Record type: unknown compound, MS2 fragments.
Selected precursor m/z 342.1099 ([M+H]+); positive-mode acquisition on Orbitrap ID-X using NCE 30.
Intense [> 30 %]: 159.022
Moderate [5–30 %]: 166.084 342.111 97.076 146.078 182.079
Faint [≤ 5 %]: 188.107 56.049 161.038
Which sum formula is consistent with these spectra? C12H18F3N3O3S
What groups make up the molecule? alcohol, sulfonamide, pyrazole, trifluoromethyl
Structure, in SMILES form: Cc1c(S(=O)(=O)N2CCCC(O)(C(F)(F)F)CC2)cnn1C
